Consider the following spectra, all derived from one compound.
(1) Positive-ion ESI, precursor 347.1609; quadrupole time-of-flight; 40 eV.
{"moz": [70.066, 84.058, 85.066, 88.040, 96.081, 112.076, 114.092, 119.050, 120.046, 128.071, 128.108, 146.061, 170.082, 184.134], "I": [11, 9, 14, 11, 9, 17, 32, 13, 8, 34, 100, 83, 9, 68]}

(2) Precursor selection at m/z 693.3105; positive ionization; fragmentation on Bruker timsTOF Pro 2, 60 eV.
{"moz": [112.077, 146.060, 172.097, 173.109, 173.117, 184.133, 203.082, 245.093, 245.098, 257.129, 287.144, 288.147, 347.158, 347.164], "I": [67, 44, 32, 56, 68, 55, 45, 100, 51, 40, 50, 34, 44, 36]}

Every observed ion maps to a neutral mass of 346.1536 from 347.1609 as [M+H]+; 346.1516 from 693.3105 as [2M+H]+.
formula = C18H22N2O5
fragments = from the [M+H]+ precursor, 184.134 C10H18NO2+; 146.061 C9H8NO+; 128.108 C7H14NO+; 128.071 C6H10NO2+; 114.092 C6H12NO+
smiles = CC(Oc1ccccc1C#N)C(=O)N(CCC(=O)O)CC1CCCO1
name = 3-[2-(2-cyanophenoxy)-N-[(oxolan-2-yl)methyl]propanamido]propanoic acid
